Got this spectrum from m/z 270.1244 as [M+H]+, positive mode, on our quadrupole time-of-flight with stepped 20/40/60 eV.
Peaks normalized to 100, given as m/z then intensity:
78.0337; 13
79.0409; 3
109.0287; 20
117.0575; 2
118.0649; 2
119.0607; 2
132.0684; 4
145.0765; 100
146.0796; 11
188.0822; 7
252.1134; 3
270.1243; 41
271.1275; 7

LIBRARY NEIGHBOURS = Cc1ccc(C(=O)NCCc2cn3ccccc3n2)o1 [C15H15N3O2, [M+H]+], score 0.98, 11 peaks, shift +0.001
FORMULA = C15H15N3O2
SMILES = Cc1ccoc1C(=O)NCCc1cn2ccccc2n1
